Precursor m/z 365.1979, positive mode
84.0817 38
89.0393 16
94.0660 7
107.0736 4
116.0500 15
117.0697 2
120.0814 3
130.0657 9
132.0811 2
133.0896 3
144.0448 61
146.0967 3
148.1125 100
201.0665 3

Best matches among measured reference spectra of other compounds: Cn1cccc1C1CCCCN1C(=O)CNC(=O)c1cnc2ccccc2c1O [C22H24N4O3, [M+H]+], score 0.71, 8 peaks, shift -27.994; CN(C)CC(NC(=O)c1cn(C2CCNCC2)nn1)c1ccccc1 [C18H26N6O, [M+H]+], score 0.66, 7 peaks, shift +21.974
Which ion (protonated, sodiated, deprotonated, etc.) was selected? [M+H]+
Determine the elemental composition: C21H24N4O2
Which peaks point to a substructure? 84.0817 = tetrahydropyridinium (piperidine type)
Identity: N-{2-[2-(1-methyl-1H-pyrrol-2-yl)piperidin-1-yl]-2-oxoethyl}-1H-indole-2-carboxamide
Top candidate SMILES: Cn1cccc1C1CCCCN1C(=O)CNC(=O)c1cc2ccccc2[nH]1
MS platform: Bruker timsTOF Pro 2
CE: stepped 20/40/60 eV
CCS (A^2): 263.9
